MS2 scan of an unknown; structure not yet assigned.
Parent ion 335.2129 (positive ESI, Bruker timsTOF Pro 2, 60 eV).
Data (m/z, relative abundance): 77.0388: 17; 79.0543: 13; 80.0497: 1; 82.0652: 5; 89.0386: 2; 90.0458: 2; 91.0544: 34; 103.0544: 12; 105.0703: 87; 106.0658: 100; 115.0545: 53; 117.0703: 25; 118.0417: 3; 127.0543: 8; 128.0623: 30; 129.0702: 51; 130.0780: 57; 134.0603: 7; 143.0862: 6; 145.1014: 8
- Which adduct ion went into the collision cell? [M+H]+
- Uncharged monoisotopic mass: 334.2045
- Any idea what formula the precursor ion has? C22H27N2O+
- What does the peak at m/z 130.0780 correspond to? C10H10+
- Neutral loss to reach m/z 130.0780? C12H17N2O
- what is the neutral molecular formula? C22H26N2O
- RDBE: 11
- Predicted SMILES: c1cc(C(N)=O)ccc1CN(C1CC1)C1CC(c2ccccc2C)C1
